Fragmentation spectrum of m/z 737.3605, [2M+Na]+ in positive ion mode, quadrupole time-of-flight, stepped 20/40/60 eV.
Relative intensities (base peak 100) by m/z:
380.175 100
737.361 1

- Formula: C20H24FN3O2
